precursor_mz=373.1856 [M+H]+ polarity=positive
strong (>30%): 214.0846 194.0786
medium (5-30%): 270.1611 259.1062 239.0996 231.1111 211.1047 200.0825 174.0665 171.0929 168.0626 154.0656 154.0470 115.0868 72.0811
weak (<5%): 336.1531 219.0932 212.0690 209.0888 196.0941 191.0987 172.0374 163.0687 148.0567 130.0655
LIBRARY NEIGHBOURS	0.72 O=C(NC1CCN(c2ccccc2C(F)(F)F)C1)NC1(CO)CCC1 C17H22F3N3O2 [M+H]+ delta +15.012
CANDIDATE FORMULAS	C17H23F3N4O2 (+2.7 ppm), C16H34Cl2N2OS (+3.9 ppm), C12H24N10O2S (-5.7 ppm), C14H24N6O6 (+7.0 ppm), C16H31Cl2FN2O2 (+9.8 ppm); 73 CHNOPSFCl formulas within 10 ppm
FORMULA	C17H23F3N4O2
FRAGMENTS	239.0996 C12H13F2N2O+; 231.1111 C11H14F3N2+; 214.0846 C11H11F3N+
SMILES	CCCC(NC(N)=O)C(=O)NC1CCN(c2ccccc2C(F)(F)F)C1
NAME	(2R)-2-(carbamoylamino)-N-{1-[2-(trifluoromethyl)phenyl]pyrrolidin-3-yl}pentanamide
INSTRUMENT	Bruker timsTOF Pro 2
COLLISION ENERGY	40 eV
CCS	182.5
